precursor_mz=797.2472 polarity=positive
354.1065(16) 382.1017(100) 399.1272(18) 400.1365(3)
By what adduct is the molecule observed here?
[2M+H]+
Calc. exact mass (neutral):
398.1202
Q: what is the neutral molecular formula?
C17H17F3N4O4
Q: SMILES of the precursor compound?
c1ccc(-c2noc(C(F)(F)F)n2)cc1C(=O)NCC1(C(N)=O)CCOCC1
Instrument:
Bruker timsTOF Pro 2
CE:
40 eV
Collision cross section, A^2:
252.3
